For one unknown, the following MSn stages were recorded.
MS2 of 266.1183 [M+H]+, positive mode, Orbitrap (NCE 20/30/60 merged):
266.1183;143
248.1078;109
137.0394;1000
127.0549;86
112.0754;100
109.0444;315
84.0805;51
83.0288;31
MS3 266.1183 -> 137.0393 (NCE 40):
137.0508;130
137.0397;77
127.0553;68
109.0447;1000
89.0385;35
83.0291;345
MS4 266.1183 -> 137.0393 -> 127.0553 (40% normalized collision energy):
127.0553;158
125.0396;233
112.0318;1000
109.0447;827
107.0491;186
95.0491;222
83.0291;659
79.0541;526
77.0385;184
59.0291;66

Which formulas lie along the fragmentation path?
C14H17FNO3+ -(C6H11NO2)-> C8H6FO+
Top-ranked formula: C14H16FNO3
Compound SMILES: Cc1cc(C(=O)N2CCCC(C(=O)O)C2)ccc1F
